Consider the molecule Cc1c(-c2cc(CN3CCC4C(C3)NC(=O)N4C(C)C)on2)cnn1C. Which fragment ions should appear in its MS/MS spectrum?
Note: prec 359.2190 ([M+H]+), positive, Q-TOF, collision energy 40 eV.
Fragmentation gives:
m/z=196.1458 | h=100 | ann=C10H18N3O+
m/z=139.0875 | h=51 | ann=C7H11N2O+
m/z=111.0562 | h=28 | ann=C5H7N2O+
m/z=70.0659 | h=27 | ann=C4H8N+
m/z=176.0829 | h=24 | ann=C9H10N3O+
m/z=154.0984 | h=20 | ann=C7H12N3O+
m/z=148.0880 | h=14 | ann=C8H10N3+
m/z=153.1033 | h=13 | ann=C8H13N2O+
CCS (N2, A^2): 196.2
